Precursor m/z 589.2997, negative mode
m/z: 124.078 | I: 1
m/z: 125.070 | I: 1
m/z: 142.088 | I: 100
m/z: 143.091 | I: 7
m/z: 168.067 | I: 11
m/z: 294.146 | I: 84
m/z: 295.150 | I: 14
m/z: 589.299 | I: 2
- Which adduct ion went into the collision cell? [2M-H]-
- Candidate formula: C14H21N3O4
- Name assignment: 4-({[5-(propan-2-yl)-1,2-oxazol-3-yl]carbamoyl}amino)cyclohexane-1-carboxylic acid
- Report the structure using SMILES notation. o1nc(NC(=O)NC2CCC(C(=O)O)CC2)cc1C(C)C
- MS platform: Bruker timsTOF Pro 2
- CE: stepped 20/40/60 eV
- Collision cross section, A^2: 254.6
